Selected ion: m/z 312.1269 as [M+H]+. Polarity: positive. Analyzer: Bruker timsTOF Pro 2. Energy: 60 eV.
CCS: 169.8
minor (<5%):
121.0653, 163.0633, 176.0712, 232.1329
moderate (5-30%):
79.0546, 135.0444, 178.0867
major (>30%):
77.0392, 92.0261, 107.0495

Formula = C15H21NO4S
Diagnostic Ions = 135.0444 = methylenedioxybenzyl or methoxybenzoyl, 77.0392 = phenyl
Rdbe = 6
Smiles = COc1cccc(C(=O)N2CCCC(CS(C)(=O)=O)C2)c1
Name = 3-(methanesulfonylmethyl)-1-(3-methoxybenzoyl)piperidine
